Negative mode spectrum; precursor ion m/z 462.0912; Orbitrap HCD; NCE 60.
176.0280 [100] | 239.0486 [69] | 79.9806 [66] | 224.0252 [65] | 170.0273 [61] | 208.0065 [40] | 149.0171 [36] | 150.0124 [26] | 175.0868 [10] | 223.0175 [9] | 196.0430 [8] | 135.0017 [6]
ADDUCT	[M+HCOO]-
CANDIDATE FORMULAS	C18H19N5O3S2 (+0.2 ppm), C17H19Cl2F2N5O (-1.1 ppm), C14H20Cl2F3N5O2 (-3.9 ppm); 114 CHNOPSFCl formulas within 5 ppm
FORMULA	C18H19N5O3S2
SMILES	Cc1ccc(S(N)(=O)=O)cc1C(=O)N1CCN(c2ncnc3sccc23)CC1
